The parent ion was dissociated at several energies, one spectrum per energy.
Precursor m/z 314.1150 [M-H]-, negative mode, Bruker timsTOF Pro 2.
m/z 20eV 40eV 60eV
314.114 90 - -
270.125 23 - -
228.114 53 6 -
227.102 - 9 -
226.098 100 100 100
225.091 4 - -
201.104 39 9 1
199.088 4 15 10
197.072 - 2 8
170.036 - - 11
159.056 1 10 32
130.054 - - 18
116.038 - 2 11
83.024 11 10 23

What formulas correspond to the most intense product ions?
270.125 C15H16N3O2-, 228.114 C13H14N3O-, 226.098 C13H12N3O-, 170.036 C9H4N3O-, 159.056 C9H7N2O-, 130.054 C8H6N2-, 116.038 C7H4N2-, 83.024 C3H3N2O-
Assigned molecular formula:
C16H17N3O4
Connectivity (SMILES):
Cc1nc(-c2cccc(C(=O)N3CCCCC3C(=O)O)c2)no1
